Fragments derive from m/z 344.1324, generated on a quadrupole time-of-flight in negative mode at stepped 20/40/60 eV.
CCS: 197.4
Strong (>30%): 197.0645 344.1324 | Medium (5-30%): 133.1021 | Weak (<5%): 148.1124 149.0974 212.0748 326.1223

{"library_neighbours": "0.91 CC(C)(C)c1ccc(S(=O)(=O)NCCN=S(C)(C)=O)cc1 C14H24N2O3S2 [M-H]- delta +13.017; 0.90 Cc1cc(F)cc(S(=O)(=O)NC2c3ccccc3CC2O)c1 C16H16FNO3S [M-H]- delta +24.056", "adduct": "[M-H]-", "candidate_formulas": "C19H23NO3S (-0.5 ppm), C10H28N5O2PS2 (-7.3 ppm), C11H19F4N5O3 (-7.9 ppm); 60 CHNOPSFCl formulas within 10 ppm", "formula": "C19H23NO3S", "smiles": "CC(C)(C)c1ccc(S(=O)(=O)NC2c3ccccc3CC2O)cc1"}
